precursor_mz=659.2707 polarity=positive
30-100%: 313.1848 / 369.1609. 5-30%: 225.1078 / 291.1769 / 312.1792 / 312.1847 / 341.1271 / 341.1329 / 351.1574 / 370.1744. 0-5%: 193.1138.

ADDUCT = [2M+Na]+
NEUTRAL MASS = 318.1402
FORMULA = C17H22N2O2S
RDBE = 8
INSTRUMENT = Bruker timsTOF Pro 2
COLLISION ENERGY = stepped 20/40 eV
CCS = 255.6
